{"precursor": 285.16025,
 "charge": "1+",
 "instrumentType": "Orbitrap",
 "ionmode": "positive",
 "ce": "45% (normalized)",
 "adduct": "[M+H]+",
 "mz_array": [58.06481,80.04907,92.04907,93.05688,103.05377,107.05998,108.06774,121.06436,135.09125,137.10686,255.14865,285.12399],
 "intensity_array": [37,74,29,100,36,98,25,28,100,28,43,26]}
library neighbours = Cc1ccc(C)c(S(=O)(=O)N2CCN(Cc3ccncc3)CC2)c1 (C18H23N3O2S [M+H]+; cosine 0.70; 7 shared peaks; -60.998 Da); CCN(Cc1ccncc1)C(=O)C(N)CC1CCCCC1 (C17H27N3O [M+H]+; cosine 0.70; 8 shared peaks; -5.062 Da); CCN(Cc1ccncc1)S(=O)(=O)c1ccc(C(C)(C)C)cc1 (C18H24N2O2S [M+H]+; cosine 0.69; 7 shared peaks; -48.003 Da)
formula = C17H20N2O2
fragments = 135.09125 C8H11N2+, 107.05998 C6H7N2+, 93.05688 C6H7N+
class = Benzenoids > Benzene and substituted derivatives > Phenylacetamides
smiles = CCN(Cc1ccncc1)C(=O)C(CO)c1ccccc1
name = tropicamide
